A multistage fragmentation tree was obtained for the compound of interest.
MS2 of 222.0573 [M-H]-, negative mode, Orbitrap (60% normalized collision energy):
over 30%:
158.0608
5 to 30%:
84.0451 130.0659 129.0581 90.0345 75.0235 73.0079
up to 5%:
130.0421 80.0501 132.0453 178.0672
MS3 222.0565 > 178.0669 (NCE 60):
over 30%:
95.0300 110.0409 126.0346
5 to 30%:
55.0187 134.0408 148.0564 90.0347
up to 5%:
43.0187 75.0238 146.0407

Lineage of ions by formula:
C11H9FNO3- -(CO2)-> C10H9FNO-
FORMULA	C11H10FNO3
SMILES	O=C(O)c1cc(N2CCCC2=O)ccc1F
